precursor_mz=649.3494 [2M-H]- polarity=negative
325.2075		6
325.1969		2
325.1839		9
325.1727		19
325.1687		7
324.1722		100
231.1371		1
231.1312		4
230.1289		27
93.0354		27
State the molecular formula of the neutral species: C19H23N3O2. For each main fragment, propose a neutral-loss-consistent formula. 324.1722 C19H22N3O2-, 230.1289 C13H16N3O-, 93.0354 C6H5O-. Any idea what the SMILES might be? O=C(NC1CCC(Oc2ccccc2)CC1)c1cc(C2CC2)[nH]n1. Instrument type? Bruker timsTOF Pro 2. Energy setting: 20/40/60 eV combined. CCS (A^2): 273.1.
